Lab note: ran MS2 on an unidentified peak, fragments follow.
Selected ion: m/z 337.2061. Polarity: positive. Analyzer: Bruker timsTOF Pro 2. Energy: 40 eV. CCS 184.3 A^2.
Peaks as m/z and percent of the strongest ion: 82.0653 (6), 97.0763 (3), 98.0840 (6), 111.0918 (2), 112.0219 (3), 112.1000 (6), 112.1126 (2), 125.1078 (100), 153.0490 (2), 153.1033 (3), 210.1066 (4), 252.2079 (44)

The [M+H]+ assignment implies a neutral mass of 337.2061 - 1.0073 = 336.1988 Da.
Elemental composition C17H28N4OS (+1.3 ppm, RDBE 6), picked from 23 formulas within 10 ppm.
Major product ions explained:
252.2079 C14H26N3O+, loss of C3H3NS
210.1066 C10H16N3S+, loss of C7H13NO
125.1078 C7H13N2+, loss of C10H16N2OS
112.1000 C6H12N2+, loss of C11H17N2OS
112.0219 C5H6NS+, loss of C12H23N3O
98.0840 C5H10N2+, loss of C12H19N2OS
82.0653 C5H8N+, loss of C12H21N3OS
Fragments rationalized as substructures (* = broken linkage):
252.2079 *C(C)N1CCN(CC(=O)N2CCCCC2C)CC1
210.1066 *CN1CCN(C(C)c2nccs2)CC1
125.1078 *CN1CCN(C(*)C)CC1
112.1000 *C(C)N1CCN(*)CC1
Final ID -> CC(c1nccs1)N1CCN(CC(=O)N2CCCCC2C)CC1 | C17H28N4OS
